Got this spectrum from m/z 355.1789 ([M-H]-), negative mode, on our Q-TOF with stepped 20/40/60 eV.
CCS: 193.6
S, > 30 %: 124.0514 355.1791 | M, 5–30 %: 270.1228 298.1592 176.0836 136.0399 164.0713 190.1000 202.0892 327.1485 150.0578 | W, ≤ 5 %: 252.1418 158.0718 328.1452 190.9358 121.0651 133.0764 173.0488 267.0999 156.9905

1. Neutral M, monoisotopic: 356.1848
2. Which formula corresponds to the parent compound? C19H24N4O3
3. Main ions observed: 298.1592 C17H20N3O2-; 176.0836 C9H10N3O-; 164.0713 C9H10NO2-; 136.0399 C7H6NO2-; 124.0514 C5H6N3O-
4. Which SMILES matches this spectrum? CCOc1ccccc1C(=O)N1CCCC(n2ccc(C(=O)NC)n2)C1
